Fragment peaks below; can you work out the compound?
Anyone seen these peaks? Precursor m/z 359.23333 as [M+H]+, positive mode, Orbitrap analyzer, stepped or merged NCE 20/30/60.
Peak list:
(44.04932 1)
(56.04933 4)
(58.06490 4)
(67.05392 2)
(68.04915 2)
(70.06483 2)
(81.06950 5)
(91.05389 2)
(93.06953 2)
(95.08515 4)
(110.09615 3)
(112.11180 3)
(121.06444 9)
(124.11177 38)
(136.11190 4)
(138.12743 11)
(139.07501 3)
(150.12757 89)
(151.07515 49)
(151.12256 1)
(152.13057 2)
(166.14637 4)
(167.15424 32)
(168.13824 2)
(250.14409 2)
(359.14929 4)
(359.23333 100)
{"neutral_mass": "358.2256", "precursor_ion": "C21H31N2O3+", "fragments": "151.07515 C9H11O2+; 150.12757 C10H16N+; 124.11177 C8H14N+", "diagnostic_ions": "121.06444 = methoxybenzyl", "formula": "C21H30N2O3", "rdbe": "8", "groups": "amide, methoxy, tertiary amine, benzene ring, pyrrolidine", "smiles": "COc1ccc(CCC(=O)N2CC(N3CC4CCCC4C3)C2)c(OC)c1"}
